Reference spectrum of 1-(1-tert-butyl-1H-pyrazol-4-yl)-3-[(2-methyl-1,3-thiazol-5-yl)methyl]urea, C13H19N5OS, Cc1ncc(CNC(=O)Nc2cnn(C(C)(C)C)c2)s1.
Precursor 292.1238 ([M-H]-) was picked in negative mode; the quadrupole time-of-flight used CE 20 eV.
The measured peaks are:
111.986	100
127.033	90	C5H7N2S-
292.124	54	C13H18N5OS-
138.104	37	C7H12N3-
98.008	32	C4H4NS-
81.034	18
153.013	12	C6H5N2OS-
86.007	7	C3H4NS-
164.084	3	C8H10N3O-
108.021	2	C4H2N3O-
